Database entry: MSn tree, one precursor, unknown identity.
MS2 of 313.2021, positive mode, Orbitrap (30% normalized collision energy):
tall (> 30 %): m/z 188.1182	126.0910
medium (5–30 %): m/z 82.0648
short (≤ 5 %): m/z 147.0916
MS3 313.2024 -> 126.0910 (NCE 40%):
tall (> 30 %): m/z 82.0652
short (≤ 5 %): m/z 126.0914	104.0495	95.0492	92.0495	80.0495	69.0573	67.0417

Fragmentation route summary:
C18H25N4O+ -(C11H13N3)-> C7H12NO+
Identify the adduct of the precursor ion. [M+H]+. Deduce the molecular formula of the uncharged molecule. C18H24N4O. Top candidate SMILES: Cc1cc(C)n(-c2ccccc2NC(=O)CCC2CCNC2)n1.
